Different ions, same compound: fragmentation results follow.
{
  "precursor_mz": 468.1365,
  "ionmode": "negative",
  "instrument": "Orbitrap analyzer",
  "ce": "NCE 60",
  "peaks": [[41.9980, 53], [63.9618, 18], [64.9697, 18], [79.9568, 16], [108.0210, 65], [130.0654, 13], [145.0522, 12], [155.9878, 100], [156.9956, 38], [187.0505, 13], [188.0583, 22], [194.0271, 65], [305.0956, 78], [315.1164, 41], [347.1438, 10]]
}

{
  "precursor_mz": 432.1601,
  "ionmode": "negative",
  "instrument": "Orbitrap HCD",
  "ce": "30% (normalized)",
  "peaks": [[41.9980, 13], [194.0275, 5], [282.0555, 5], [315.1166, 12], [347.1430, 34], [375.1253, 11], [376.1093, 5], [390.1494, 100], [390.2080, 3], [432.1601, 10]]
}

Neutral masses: 433.1671 from 468.1365 as [M+Cl]-, 433.1674 from 432.1601 as [M-H]-.
Based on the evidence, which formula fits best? C21H27N3O5S
Assign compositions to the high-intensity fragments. from the [M+Cl]- precursor, 347.1438 C18H23N2O3S-; 79.9568 O3S-; 64.9697 HO2S-; 63.9618 O2S-; 41.9980 CNO-
Report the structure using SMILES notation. COc1ccc(-c2c(C)noc2NC(C)=O)cc1S(=O)(=O)NCCC1=CCCCC1
Proper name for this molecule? N-[4-(3-{[2-(CYCLOHEX-1-EN-1-YL)ETHYL]SULFAMOYL}-4-METHOXYPHENYL)-3-METHYL-1,2-OXAZOL-5-YL]ACETAMIDE
